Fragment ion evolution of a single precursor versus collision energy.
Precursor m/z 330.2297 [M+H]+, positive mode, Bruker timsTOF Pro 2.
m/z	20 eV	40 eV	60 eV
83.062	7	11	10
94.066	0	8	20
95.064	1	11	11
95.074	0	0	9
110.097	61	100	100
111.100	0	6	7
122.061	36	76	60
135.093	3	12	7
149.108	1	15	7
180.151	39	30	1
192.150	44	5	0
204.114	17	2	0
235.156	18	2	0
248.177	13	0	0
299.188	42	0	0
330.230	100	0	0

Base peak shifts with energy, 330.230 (C18H28N5O+) first, then 110.097 (C7H12N+) at the top of the ramp.
Assign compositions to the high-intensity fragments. 299.188 C17H23N4O+; 248.177 C14H22N3O+; 235.156 C12H19N4O+; 204.114 C11H14N3O+; 192.150 C11H18N3+; 180.151 C10H18N3+; 149.108 C9H13N2+; 135.093 C8H11N2+
What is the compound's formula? C18H27N5O
Resolved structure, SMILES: Cc1ccc(C(=O)NCC2CCCN(C)C2c2cncn2C)n1C
